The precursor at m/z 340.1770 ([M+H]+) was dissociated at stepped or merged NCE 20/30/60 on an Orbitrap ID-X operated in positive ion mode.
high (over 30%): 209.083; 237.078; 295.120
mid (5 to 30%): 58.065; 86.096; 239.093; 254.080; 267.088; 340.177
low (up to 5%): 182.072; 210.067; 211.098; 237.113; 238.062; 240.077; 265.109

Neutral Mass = 339.1695
Precursor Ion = C18H22N5O2+
Fragments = 295.120 C16H15N4O2+; 267.088 C14H11N4O2+; 254.080 C13H10N4O2+; 239.093 C13H11N4O+; 237.078 C13H9N4O+; 209.083 C12H9N4+; 86.096 C5H12N+; 58.065 C3H8N+
Neutral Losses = C2H7N (dimethylamine or ethylamine) to 295.120
Diagnostic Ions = 58.065 = dimethyliminium
Formula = C18H21N5O2
Rdbe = 11
Class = Pyrazolopyrimidines / Pyrazolo1,5-apyrimidines
Groups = tertiary amine; aniline nitrogen; benzene ring; pyrazole; pyrimidine
Smiles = CN(C)CCCNc1ccn2ncc(-c3ccc4c(c3)OCO4)c2n1
Name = RET-IN-3
